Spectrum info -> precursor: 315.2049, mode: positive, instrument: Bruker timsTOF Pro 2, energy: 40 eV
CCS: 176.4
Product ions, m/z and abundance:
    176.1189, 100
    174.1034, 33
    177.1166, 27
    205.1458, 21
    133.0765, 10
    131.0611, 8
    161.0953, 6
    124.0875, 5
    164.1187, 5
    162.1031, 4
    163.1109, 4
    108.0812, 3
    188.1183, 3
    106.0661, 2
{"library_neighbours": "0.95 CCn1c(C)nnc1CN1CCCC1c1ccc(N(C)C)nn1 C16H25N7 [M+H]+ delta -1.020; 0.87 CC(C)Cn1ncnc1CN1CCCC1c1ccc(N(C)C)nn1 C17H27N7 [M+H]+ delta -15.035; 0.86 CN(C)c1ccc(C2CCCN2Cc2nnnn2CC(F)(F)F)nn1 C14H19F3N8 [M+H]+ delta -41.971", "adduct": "[M+H]+", "candidate_formulas": "C15H22N8 (+2.8 ppm), C10H28FN6O2P (-6.1 ppm), C14H26N4O4 (+7.1 ppm), C12H26N8S (-7.9 ppm), C16H27FN2O3 (-9.4 ppm); 17 CHNOPSFCl formulas within 10 ppm", "formula": "C15H22N8", "smiles": "CN(C)c1ccc(C2CCCN2Cc2nnnn2C2CC2)nn1"}
